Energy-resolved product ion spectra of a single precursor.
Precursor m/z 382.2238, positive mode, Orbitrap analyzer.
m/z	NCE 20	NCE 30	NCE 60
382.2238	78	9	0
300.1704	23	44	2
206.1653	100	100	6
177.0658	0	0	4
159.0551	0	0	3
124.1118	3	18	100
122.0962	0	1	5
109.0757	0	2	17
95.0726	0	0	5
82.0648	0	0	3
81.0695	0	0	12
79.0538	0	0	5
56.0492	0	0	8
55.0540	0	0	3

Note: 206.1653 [C12H20N3+] is the top peak at low CE, replaced by 124.1118 [C8H14N+] once the energy is high.
Ion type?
[M+H]+
Best-fit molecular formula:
C21H27N5O2
Proposed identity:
7-methoxy-3-({1-[2-(4-methyl-1H-pyrazol-1-yl)ethyl]piperidin-4-yl}methyl)-3,4-dihydroquinazolin-4-one
Compound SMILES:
COc1ccc2c(=O)n(CC3CCN(CCn4cc(C)cn4)CC3)cnc2c1
